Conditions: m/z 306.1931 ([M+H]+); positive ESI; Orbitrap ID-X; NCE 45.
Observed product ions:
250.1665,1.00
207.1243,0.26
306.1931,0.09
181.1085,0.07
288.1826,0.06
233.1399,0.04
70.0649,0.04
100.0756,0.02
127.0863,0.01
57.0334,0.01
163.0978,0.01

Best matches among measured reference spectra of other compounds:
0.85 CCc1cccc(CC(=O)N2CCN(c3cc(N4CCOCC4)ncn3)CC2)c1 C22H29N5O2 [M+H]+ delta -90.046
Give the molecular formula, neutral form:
C15H23N5O2
Formula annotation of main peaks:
250.1665 C12H20N5O+; 207.1243 C10H15N4O+; 181.1085 C8H13N4O+
Resolved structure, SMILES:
CCC(=O)N1CCN(c2cc(N3CCOCC3)cnn2)CC1
